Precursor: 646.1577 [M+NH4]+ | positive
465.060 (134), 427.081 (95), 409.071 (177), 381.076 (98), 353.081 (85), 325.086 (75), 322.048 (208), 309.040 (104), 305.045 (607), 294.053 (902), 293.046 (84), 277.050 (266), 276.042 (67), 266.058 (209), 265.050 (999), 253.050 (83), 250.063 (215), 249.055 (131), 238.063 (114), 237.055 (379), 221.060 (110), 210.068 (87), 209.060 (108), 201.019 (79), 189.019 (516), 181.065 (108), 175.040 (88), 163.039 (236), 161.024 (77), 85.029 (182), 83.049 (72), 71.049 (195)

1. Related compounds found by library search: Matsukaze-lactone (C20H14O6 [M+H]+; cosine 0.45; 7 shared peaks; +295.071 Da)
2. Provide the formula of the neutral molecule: C33H24O13
3. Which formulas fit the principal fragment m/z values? 305.045 C18H9O5+; 277.050 C17H9O4+; 189.019 C10H5O4+
4. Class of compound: Coumarins and derivatives / Coumarin glycosides
5. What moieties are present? phenol, alcohol, glycoside, benzene ring
6. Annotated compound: Edgeworoside A
7. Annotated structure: CC1OC(Oc2ccc3ccc(=O)oc3c2-c2c(O)ccc3cc(Oc4ccc5ccc(=O)oc5c4)c(=O)oc23)C(O)C(O)C1O
8. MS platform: Orbitrap ID-X
9. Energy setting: 60% (normalized)
